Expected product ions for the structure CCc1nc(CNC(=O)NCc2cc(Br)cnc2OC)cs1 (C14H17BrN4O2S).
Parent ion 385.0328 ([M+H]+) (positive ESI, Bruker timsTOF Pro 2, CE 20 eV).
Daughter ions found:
Product m/z  rel. int.
126.037  0.44
143.064  1.00
169.044  0.36
199.970  0.04
216.998  0.04
385.033  0.06
